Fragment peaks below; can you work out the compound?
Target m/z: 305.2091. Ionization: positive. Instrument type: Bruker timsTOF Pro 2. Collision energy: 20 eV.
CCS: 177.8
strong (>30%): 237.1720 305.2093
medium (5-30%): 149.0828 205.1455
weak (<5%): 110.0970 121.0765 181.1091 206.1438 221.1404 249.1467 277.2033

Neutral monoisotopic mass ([M+H]+): 305.2091 - 1.0073 = 304.2018 Da
Q: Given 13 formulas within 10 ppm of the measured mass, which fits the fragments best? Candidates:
C17H27F3O +1.4 ppm, 3%
C12H25FN6O2 -1.6 ppm, 3%
C15H24N6O +2.2 ppm, 99%
C13H29N4O2P -3.3 ppm, 3%
C15H32N2S2 +3.7 ppm, 81%
Fragment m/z 149.0828 (C7H9N4+) is derivable from C15H24N6O only; C15H32N2S2 lacks the atoms for it.
Going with C15H24N6O here - most fragments fit it, +2.2 ppm off, RDBE 7.
Fragment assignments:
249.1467 C11H17N6O+, loss of butene (C4H8)
237.1720 C12H21N4O+, loss of C3H4N2
205.1455 C11H17N4+, loss of C4H8N2O
181.1091 C8H13N4O+, loss of C7H12N2
149.0828 C7H9N4+, loss of C8H16N2O
Substructure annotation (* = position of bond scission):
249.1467 *n1cc(CN2CC(OC)CC2c2ncc[nH]2)nn1
237.1720 *C1CC(OC)CN1Cc1cn(C(C)(C)C)nn1
205.1455 *C1CC(*)N(Cc2cn(C(C)(C)C)nn2)C1
181.1091 *C1CC(OC)CN1Cc1cn(*)nn1
Compound: COC1CC(c2ncc[nH]2)N(Cc2cn(C(C)(C)C)nn2)C1; Formula: C15H24N6O
